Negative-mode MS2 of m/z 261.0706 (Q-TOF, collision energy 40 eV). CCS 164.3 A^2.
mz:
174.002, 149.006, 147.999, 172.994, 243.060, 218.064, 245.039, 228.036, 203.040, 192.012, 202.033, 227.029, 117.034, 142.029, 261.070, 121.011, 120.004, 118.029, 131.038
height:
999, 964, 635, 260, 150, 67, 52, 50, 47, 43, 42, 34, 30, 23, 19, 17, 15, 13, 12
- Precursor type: [M-H]-
- Neutral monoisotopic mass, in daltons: 262.0776
- Exercise: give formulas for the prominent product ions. 245.039 C12H9N2O2S-, 243.060 C13H11N2OS-, 228.036 C12H8N2OS-, 218.064 C12H12NOS-, 203.040 C11H9NOS-, 202.033 C11H8NOS-, 174.002 C9H4NOS-, 172.994 C9H3NOS-
- Write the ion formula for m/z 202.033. C11H8NOS-
- Formula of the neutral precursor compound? C13H14N2O2S
- Rings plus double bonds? 8
- Name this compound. 2-hydroxy-5-[2-(propan-2-yl)-1,3-thiazol-4-yl]benzamide
- Write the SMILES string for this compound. CC(C)c1nc(-c2ccc(O)c(C(N)=O)c2)cs1
